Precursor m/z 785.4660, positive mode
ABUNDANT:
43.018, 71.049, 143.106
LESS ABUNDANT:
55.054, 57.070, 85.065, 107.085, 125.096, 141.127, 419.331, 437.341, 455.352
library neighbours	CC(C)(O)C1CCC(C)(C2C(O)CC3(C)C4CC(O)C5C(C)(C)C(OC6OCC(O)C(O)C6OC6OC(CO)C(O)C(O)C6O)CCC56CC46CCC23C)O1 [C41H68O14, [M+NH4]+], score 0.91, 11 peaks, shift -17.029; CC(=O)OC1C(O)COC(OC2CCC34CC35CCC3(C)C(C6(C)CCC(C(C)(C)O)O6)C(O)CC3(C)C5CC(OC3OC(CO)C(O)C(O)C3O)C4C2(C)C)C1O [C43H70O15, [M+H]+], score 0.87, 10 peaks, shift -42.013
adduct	[M+H]+
neutral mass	784.4609
formula	C41H68O14
diagnostic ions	57.070 = butyl cation
class	Steroids and steroid derivatives / Steroidal glycosides
groups	alcohol, glycoside, steroid-type tetracycle
name	Astragaloside IV
smiles	CC(C)(O)C1CCC(C)(C2C(O)CC3(C)C4CC(OC5OC(CO)C(O)C(O)C5O)C5C(C)(C)C(OC6OCC(O)C(O)C6O)CCC56CC46CCC23C)O1
main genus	Astragalus
instrument	Orbitrap ID-X, MSn scans merged into one pseudo-MS2
collision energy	stepped or merged NCE 15/20/40/60
